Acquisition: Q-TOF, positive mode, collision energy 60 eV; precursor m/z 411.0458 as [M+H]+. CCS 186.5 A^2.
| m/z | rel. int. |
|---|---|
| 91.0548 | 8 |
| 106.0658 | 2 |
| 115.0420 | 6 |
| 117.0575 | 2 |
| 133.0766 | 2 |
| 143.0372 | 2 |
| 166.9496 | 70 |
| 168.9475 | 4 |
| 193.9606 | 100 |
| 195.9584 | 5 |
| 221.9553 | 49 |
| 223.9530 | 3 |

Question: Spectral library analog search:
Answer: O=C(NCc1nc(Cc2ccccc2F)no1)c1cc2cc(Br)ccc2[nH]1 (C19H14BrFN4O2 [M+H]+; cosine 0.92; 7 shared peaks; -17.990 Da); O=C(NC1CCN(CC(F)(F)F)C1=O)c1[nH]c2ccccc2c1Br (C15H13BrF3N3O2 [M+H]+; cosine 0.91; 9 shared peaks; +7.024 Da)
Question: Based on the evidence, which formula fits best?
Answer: C19H15BrN4O2
Question: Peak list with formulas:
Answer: 221.9553 C9H5BrNO+; 193.9606 C8H5BrN+; 115.0420 C8H5N+; 91.0548 C7H7+
Question: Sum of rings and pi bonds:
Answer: 14
Question: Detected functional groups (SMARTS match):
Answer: amide, benzene ring, indole, aryl bromide
Question: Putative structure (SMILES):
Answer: O=C(NCc1nc(Cc2ccccc2)no1)c1[nH]c2ccccc2c1Br
